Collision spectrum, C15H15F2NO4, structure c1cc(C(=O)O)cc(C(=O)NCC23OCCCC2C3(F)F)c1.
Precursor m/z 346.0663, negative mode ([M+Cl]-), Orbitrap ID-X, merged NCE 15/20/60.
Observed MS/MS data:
large	310.089 [C15H14F2NO4-]
medium	41.998 [CNO-]	120.045 [C7H6NO-]
small	169.065	198.055 [C12H8NO2-]	260.092 [C14H14NO4-]	346.066
